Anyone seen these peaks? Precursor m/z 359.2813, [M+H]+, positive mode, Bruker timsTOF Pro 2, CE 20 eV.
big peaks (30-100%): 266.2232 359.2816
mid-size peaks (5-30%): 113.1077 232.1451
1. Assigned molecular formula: C21H34N4O
2. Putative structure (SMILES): CC1CCCC(C)C1NC(=O)NC1CCN(CCc2ccncc2)CC1
